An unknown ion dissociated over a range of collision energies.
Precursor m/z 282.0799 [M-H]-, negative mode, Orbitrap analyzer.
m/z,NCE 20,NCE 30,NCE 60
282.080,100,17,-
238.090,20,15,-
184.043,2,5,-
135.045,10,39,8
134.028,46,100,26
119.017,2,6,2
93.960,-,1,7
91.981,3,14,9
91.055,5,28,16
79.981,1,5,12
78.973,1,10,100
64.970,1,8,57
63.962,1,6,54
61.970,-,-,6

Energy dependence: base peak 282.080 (C13H16NO4S-) at low CE -> 78.973 (HNO2S-) at high CE.
{"formula": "C13H17NO4S", "smiles": "c1(C(=O)O)cccc(CCNS(=O)(=O)CC2CC2)c1"}
